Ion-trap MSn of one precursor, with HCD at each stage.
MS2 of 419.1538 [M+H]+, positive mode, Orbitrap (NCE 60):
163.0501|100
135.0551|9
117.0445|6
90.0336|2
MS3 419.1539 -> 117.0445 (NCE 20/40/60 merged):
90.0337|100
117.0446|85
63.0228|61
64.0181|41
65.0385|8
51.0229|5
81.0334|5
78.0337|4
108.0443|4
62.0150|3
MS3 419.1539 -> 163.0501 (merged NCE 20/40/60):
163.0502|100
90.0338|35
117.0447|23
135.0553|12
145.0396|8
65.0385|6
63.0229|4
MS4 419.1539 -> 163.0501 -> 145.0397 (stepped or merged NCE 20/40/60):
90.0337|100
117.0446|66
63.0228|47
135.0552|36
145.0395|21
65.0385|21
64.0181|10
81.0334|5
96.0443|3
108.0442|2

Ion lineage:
C23H23N4O2S+ -(C16H18N2O2S)-> C7H5N2+
Question: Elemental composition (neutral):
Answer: C23H22N4O2S
Question: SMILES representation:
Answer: COc1ccccc1-c1csc(C2CCN(C(=O)c3cn4ccccc4n3)CC2)n1
